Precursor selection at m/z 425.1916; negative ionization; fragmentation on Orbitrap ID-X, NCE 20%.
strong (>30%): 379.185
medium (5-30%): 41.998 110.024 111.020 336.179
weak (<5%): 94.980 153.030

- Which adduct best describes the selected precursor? [M+HCOO]-
- What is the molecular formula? C19H28N2O6
- Compound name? Simamycin
- Structural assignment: CC(C)=CCCC(C)=CCOCC1OC(n2ccc(=O)[nH]c2=O)C(O)C1O
